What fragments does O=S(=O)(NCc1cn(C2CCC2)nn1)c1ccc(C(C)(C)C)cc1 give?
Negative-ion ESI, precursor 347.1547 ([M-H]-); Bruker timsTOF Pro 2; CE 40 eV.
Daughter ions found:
133.1026 2 C10H13-
197.0276 7
197.0644 87 C10H13O2S-
212.0752 100 C10H14NO2S-
263.0899 8
264.1080 13
265.1031 4
291.1179 15
Ion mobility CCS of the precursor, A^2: 203.4
